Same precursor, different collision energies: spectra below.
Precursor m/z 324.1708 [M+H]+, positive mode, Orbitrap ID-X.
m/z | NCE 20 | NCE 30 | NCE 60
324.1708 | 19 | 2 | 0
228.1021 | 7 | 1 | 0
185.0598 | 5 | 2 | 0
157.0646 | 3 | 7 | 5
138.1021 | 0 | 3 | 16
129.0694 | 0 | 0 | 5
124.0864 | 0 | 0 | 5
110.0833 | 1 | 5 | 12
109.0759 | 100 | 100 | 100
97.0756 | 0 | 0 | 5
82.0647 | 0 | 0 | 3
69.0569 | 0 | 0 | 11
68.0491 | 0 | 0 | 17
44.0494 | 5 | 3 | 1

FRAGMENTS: 138.1021 C7H12N3+; 110.0833 C6H10N2+; 109.0759 C6H9N2+; 69.0569 C4H7N+; 68.0491 C4H6N+
FORMULA: C19H21N3O2
SMILES: Cc1nn(C)cc1CN(C)C(=O)COc1ccc2ccccc2c1
